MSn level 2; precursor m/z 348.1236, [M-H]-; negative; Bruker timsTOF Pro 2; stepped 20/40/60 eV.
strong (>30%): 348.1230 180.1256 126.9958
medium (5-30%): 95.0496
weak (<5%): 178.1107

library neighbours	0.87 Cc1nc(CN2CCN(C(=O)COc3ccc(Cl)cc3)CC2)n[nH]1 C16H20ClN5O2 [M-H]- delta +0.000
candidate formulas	C16H20ClN5O2 (+0.9 ppm), C21H19NO4 (-1.5 ppm), C16H28ClNOS2 (+2.3 ppm), C10H21F2N3O8 (+3.5 ppm), C10H22ClF2N5O4 (-5.6 ppm); 70 CHNOPSFCl formulas within 10 ppm
formula	C16H20ClN5O2
fragments	180.1256 C8H14N5-; 126.9958 C6H4ClO-; 95.0496 C6H7O-
groups	amide, tertiary amine, benzene ring, piperazine, aryl chloride
smiles	Cc1nc(CN2CCN(C(=O)COc3ccccc3Cl)CC2)n[nH]1
